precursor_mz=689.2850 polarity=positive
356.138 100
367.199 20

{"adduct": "[2M+Na]+", "neutral_mass": "333.1477", "formula": "C20H19N3O2", "instrument": "Bruker timsTOF Pro 2", "collision_energy": "stepped 20/40/60 eV", "ccs": "257.7"}
